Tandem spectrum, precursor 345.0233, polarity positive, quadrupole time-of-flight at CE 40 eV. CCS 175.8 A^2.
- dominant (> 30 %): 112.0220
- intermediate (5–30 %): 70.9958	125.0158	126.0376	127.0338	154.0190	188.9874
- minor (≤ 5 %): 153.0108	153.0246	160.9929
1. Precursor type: [M+H]+
2. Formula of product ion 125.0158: C7H6Cl+
3. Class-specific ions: 125.0158 = chlorobenzyl
4. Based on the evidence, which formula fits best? C14H14Cl2N2O2S
5. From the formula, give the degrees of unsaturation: 8
6. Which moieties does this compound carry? amide; benzene ring; thiazole; aryl chloride
7. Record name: 2-(2,3-dichlorophenoxy)-N-[(2-methyl-1,3-thiazol-4-yl)methyl]propanamide
8. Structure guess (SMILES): Cc1nc(CNC(=O)C(C)Oc2cccc(Cl)c2Cl)cs1
